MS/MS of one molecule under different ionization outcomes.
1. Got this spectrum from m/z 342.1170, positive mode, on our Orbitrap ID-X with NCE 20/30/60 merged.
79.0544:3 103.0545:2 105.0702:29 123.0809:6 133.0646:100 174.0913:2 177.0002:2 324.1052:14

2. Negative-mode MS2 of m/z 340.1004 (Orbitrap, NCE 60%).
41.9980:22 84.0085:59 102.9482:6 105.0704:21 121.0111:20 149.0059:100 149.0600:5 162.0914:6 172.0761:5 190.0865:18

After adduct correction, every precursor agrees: 341.1097 from 342.1170 as [M+H]+; 341.1077 from 340.1004 as [M-H]-.
FORMULA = C19H19NO3S
FRAGMENTS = from the [M+H]+ precursor, 324.1052 C19H18NO2S+, 133.0646 C9H9O+, 105.0702 C8H9+
SMILES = Cc1ccc(C(=O)NCC(O)c2cc(-c3ccco3)cs2)c(C)c1
